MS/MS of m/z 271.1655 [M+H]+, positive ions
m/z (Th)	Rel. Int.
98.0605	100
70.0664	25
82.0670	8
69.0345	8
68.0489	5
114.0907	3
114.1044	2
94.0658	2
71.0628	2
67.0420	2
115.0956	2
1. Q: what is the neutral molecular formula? C13H22N2O4
2. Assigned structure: COCC1CC(OC)CN1C(=O)CN1CCCC1=O
3. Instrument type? Bruker timsTOF Pro 2
4. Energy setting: 60 eV
5. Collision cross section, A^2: 158.8
